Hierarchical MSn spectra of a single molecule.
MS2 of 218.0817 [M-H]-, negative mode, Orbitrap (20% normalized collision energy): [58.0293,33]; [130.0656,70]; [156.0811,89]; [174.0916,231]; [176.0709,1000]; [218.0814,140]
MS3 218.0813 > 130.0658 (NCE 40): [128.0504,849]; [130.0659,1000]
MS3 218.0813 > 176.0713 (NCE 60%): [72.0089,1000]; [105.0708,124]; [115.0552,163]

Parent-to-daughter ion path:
C12H12NO3- -(C3H4O3)-> C9H8N-
C12H12NO3- -(C2H2O)-> C10H10NO2-
1. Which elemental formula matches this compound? C12H13NO3
2. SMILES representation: C1c2ccccc2CN(C(C)=O)C1C(=O)O
